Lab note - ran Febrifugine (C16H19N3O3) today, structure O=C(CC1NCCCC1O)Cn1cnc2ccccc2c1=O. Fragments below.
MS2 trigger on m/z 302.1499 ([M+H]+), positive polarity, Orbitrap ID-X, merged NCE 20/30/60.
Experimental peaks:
- + [0-5%]: 55.0539 [C4H7+] 110.0596 [C6H8NO+]
- ++ [5-30%]: 82.0647 [C5H8N+] 95.0488 [C6H7O+] 110.0959 [C7H12N+] 121.0645 [C8H9O+] 147.0550 [C8H7N2O+] 203.0816 [C11H11N2O2+] 284.1400 [C16H18N3O2+] 302.1504 [C16H20N3O3+]
- +++ [30-100%]: 100.0754 [C5H10NO+] 120.0806 [C8H10N+] 138.0912 [C8H12NO+]
